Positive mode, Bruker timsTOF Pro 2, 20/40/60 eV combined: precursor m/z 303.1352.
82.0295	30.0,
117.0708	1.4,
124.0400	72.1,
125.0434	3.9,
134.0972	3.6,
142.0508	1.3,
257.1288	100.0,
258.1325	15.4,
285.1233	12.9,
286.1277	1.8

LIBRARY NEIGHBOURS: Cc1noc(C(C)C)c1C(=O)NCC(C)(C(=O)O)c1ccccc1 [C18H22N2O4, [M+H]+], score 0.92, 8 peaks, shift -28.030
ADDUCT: [M+H]+
NEUTRAL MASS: 302.1267
FORMULA: C16H18N2O4
PRECURSOR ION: C16H19N2O4+
SMILES: Cc1noc(C)c1C(=O)NCC(C)(C(=O)O)c1ccccc1
NAME: 3-[(3,5-dimethyl-1,2-oxazol-4-yl)formamido]-2-methyl-2-phenylpropanoic acid
